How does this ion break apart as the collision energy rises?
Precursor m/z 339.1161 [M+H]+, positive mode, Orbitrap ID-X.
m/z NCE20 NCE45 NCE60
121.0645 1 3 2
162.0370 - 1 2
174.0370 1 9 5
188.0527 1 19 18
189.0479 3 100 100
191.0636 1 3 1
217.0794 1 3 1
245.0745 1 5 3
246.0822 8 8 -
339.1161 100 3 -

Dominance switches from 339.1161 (C19H19N2O2S+) to 189.0479 (C10H9N2S+) across the collision energy range.
Which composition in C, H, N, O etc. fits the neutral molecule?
C19H18N2O2S
Resolved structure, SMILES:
c1ncc(CNC(=O)C(C)Oc2ccccc2)cc1-c1cccs1
